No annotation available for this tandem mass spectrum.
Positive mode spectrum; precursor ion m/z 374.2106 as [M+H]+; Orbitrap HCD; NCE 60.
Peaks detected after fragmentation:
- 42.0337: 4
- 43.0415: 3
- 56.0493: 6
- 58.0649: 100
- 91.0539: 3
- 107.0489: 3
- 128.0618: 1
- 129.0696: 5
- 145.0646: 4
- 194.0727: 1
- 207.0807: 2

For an [M+H]+ ion, the uncharged species has mass 374.2106 - 1.0073 = 373.2033 Da.
Mass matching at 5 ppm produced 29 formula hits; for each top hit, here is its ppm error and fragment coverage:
C20H28ClN5 0.0 ppm, 98%
C18H24FN7O +1.8 ppm, 100%
C25H27NO2 -2.3 ppm, 100%
C16H29FN5O2P -2.6 ppm, 100%
On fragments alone C25H27NO2 and C18H24FN7O are a draw. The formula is C25H27NO2 (-2.3 ppm, RDBE 13).
Fragment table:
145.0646 C10H9O+, loss of C15H19NO
129.0696 C10H9+, loss of C15H19NO2
58.0649 C3H8N+, loss of C22H20O2
56.0493 C3H6N+, loss of C22H22O2
42.0337 C2H4N+, loss of C23H24O2
Annotation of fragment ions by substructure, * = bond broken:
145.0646 *C(CC)=C(*)c1ccc(O)cc1
129.0696 *C(*)=C(CC)c1ccccc1
58.0649 *CCNC
56.0493 *CCNC
The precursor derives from Endoxifen (C25H27NO2), SMILES c1(C(CC)=C(c2ccc(O)cc2)c2ccc(OCCNC)cc2)ccccc1.
Biosynthesis-based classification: Shikimates and Phenylpropanoids; Flavonoids; Chalcones
